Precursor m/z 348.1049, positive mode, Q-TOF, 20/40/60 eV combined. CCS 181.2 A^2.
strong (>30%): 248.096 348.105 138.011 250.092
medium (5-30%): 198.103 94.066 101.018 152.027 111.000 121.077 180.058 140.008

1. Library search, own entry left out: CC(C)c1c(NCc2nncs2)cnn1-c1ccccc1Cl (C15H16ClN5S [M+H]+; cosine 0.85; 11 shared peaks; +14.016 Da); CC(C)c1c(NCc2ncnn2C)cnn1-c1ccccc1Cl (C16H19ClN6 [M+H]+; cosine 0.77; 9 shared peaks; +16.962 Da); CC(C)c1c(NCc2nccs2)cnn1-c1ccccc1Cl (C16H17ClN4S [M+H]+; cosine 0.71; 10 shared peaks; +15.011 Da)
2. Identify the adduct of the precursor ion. [M+H]+
3. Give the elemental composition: C16H18ClN5S
4. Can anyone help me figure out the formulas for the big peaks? 248.096 C13H15ClN3+, 198.103 C12H12N3+, 111.000 C6H4Cl+, 101.018 C3H5N2S+, 94.066 C6H8N+
5. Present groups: benzene ring, pyrazole, aryl chloride
6. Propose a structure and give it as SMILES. Cc1nnc(CNc2cnn(-c3ccccc3Cl)c2C(C)C)s1
